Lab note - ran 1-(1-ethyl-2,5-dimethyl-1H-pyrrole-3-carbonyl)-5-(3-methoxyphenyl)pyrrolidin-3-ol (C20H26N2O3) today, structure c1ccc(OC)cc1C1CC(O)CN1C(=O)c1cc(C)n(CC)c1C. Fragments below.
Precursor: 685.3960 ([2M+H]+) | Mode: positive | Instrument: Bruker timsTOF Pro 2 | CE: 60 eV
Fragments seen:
124.1121 3 C8H14N+
135.0443 9
135.0817 46 C9H11O+
150.0923 100 C9H12NO+
159.0806 17
184.0740 3
202.0866 51
220.0984 84 C12H14NO3+
221.0977 8
343.2017 21
CCS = 258.8
